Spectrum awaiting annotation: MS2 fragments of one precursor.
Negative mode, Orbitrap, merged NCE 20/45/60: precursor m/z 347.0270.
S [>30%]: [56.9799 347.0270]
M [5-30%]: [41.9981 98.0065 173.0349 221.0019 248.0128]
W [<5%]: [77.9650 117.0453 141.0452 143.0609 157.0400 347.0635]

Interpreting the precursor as [M-H]- gives M = 347.0270 + 1.0073, i.e. 348.0343 Da.
Searched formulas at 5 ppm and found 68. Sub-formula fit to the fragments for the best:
C12H14FN2O5PS -0.7 ppm, 100%
C11H10F2N4O5S +0.8 ppm, 100%
C14H12N4O3S2 -2.3 ppm, 100%
Fragment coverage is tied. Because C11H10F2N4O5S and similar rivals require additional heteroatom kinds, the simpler C14H12N4O3S2 is chosen (-2.3 ppm; RDBE 11).
Assign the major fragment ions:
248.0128 C10H6N3O3S-, loss of C4H5NS
98.0065 C4H4NS-, loss of C10H7N3O3S
77.9650 NO2S-, loss of C14H11N3OS
41.9981 CNO-, loss of C13H11N3O2S2; cyanate
Matched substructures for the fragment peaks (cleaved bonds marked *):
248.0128 *C(=O)NS(=O)(=O)c1cnn(-c2ccccc2)c1
98.0065 *c1cnc(C)s1
77.9650 *NS(*)(=O)=O
Candidate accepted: Cc1ncc(C(=O)NS(=O)(=O)c2cnn(-c3ccccc3)c2)s1, C14H12N4O3S2.
